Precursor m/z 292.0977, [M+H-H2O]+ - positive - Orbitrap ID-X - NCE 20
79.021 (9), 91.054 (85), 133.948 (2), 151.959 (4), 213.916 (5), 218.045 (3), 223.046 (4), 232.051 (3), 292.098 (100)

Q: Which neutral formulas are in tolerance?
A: C13H18F3NO2S (-0.1 ppm), C12H21Cl2N3O2 (-0.3 ppm), C18H15NO4 (+2.8 ppm), C10H19F4NO3S (-3.8 ppm); 23 CHNOPSFCl formulas within 5 ppm
Q: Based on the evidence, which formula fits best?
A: C18H15NO4
Q: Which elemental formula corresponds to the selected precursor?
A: C18H14NO3+
Q: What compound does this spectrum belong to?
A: 7ACC2
Q: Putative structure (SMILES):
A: CN(Cc1ccccc1)c1ccc2cc(C(=O)O)c(=O)oc2c1
